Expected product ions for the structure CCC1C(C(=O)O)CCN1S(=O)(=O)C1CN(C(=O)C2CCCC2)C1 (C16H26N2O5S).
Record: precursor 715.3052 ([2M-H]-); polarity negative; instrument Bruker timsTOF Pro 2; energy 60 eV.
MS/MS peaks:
strong, >30%: 313.159
medium, 5-30%: 162.059, 167.119, 249.199
Collision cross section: 261.8
